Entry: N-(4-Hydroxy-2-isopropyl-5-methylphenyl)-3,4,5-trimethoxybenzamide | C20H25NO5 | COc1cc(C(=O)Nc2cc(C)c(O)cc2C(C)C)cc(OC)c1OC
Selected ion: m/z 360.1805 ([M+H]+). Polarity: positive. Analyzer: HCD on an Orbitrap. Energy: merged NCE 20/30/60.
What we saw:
strong (>30%): 122.0598 [C7H8NO+] 154.0622 [C8H10O3+] 169.0859 [C9H13O3+] 195.0651 [C10H11O4+] 318.1334 [C17H20NO5+] 360.1804 [C20H26NO5+]
medium (5-30%): 109.0645 [C7H9O+] 124.0516 [C7H8O2+] 138.0673 [C8H10O2+] 139.0388 139.0752 [C8H11O2+] 152.0465 [C8H8O3+]
